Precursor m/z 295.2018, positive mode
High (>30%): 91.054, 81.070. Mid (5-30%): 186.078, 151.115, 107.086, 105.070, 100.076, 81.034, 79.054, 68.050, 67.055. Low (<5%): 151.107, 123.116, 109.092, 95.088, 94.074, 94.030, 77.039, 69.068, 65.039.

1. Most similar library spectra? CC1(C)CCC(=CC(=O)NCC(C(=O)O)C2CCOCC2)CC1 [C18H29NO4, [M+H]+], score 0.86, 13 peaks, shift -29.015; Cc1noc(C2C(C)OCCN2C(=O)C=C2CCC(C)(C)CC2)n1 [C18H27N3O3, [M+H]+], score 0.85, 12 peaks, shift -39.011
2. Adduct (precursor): [M+H]+
3. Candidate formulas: C16H26N2O3 (+0.6 ppm), C10H27N6O2P (+4.1 ppm), C14H25F3N2O (+8.9 ppm); 14 CHNOPSFCl formulas within 10 ppm
4. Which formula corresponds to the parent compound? C16H26N2O3
5. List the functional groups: amide; methoxy; pyrrolidine
6. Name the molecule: (2S,4S)-1-[2-(4,4-dimethylcyclohexylidene)acetyl]-4-methoxypyrrolidine-2-carboxamide
7. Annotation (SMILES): COC1CC(C(N)=O)N(C(=O)C=C2CCC(C)(C)CC2)C1
8. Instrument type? Bruker timsTOF Pro 2
9. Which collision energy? 60 eV
10. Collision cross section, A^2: 175.7
